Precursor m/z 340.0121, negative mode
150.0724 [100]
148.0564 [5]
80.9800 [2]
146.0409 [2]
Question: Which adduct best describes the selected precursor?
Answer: [M-H]-
Question: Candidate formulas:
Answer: C14H12FNO4S2 (+0.6 ppm), C7H18ClFN3O3PS2 (-1.8 ppm), C7H7ClF3N9S (+2.4 ppm), C9H8Cl2F3N7 (+6.9 ppm), C19H7ClF3N (-7.4 ppm); 101 CHNOPSFCl formulas within 10 ppm
Question: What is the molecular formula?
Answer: C14H12FNO4S2
Question: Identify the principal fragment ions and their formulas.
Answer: 150.0724 C9H9FN-, 148.0564 C9H7FN-
Question: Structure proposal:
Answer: c1cc2c(cc1F)N(S(=O)(=O)c1cc(C(=O)O)cs1)CCC2
Question: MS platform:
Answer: Bruker timsTOF Pro 2
Question: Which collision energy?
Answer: 40 eV
Question: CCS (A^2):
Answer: 180.8
